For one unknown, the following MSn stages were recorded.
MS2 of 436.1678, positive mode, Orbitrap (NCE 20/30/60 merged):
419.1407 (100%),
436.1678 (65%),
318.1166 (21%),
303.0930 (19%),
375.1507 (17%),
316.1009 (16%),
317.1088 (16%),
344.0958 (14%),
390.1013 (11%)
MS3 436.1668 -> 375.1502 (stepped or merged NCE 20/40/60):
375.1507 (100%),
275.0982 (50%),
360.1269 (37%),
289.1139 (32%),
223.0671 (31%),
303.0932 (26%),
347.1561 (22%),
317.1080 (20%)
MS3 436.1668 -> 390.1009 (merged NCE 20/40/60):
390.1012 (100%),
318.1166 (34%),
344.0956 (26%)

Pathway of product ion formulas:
C24H23FN3O4+ -(CH3NO2)-> C23H20FN2O2+
C24H23FN3O4+ -(C2H8N)-> C22H15FN2O4+
What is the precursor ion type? [M+H]+. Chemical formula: C24H22FN3O4. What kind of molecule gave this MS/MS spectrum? Alkaloids and derivatives > Camptothecins. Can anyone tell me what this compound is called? Exatecan. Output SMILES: CCC1(O)C(=O)OCc2c1cc1n(c2=O)Cc2c-1nc1cc(F)c(C)c3c1c2C(N)CC3.
